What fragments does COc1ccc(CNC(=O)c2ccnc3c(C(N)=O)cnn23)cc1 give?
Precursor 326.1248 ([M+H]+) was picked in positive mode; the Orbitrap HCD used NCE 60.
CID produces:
ion at 56.0493, 4; ion at 82.0285, 2; ion at 91.0288, 2; ion at 91.0540, 4; ion at 95.0489, 4; ion at 108.0554, 5; ion at 109.0395, 10; ion at 118.0399, 8; ion at 119.0239, 2; ion at 121.0646, 100; ion at 136.0505, 5; ion at 146.0348, 45; ion at 164.0455, 39
